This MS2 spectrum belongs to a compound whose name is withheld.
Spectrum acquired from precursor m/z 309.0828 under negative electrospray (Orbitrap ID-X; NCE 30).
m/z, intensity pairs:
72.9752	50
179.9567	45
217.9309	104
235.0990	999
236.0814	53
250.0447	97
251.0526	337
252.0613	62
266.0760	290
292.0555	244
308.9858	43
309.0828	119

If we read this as [M-H]-, the neutral should be 309.0828 + 1.0073 = 310.0901 Da.
Searched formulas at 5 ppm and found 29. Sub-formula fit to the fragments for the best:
C11H17F2N2O4P +2.2 ppm, 47%
C10H13F3N4O4 +3.8 ppm, 45%
C16H14N4OS +4.0 ppm, 91%
C8H15F5N4OS +4.5 ppm, 91%
C12H19FO6S +4.6 ppm, 46%
Tied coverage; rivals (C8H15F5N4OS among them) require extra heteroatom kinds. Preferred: C16H14N4OS, +4.0 ppm, RDBE 12.
Assign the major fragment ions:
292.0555 C16H10N3OS-, loss of ammonia (H3N)
266.0760 C15H12N3S-, loss of isocyanic acid (CHNO)
252.0613 C14H10N3S-, loss of C2H3NO
250.0447 C14H8N3S-, loss of C2H5NO
72.9752 C2HOS-, loss of C14H12N4
What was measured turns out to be C(N)(=O)CSc1nc2c(c(-c3cccnc3)c1C#N)CCC2, i.e. C16H14N4OS.
